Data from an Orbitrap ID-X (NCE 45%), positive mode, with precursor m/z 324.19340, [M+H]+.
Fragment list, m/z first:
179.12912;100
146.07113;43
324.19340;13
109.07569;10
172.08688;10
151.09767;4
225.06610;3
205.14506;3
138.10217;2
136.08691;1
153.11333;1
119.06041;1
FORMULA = C17H21N7
GROUPS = aniline nitrogen, nitrile, pyridine, piperazine, pyrimidine
SMILES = CCNc1cc(C)nc(N2CCN(c3cc(C#N)ccn3)CC2)n1
